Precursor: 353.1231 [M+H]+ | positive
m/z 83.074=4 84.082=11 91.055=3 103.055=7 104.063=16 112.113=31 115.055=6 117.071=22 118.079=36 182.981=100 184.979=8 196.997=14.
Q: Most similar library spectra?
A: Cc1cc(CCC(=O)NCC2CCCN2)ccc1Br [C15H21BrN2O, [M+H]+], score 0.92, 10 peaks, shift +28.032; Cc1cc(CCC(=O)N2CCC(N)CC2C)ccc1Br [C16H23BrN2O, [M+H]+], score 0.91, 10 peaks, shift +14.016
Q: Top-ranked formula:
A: C17H25BrN2O
Q: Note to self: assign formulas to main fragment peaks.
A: 196.997 C9H10Br+, 182.981 C8H8Br+, 118.079 C9H10+, 117.071 C9H9+, 112.113 C7H14N+, 104.063 C8H8+, 103.055 C8H7+, 84.082 C5H10N+
Q: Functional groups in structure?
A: amide, primary amine, benzene ring, piperidine, aryl bromide
Q: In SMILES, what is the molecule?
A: c1(Br)ccc(CCC(=O)N2CCCC(C(C)N)C2)cc1C
Q: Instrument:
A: Bruker timsTOF Pro 2
Q: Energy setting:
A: 60 eV
Q: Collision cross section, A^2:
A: 167.1
